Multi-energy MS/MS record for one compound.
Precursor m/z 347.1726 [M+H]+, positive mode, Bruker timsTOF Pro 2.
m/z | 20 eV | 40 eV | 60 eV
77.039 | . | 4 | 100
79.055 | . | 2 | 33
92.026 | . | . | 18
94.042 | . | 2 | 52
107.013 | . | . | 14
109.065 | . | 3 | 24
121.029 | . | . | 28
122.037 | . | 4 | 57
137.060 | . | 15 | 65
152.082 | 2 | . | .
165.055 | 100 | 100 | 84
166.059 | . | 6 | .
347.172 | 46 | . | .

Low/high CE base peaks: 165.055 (C9H9O3+) / 77.039 (C6H5+).
Fragments	165.055 C9H9O3+, 137.060 C8H9O2+, 122.037 C5H4N3O+, 121.029 C7H5O2+, 109.065 C7H9O+, 94.042 C4H4N3+, 79.055 C6H7+, 77.039 C6H5+
Formula	C17H22N4O4
Smiles	COc1ccc(C(=O)N(C)CC2OCCC2c2ncn[nH]2)cc1OC
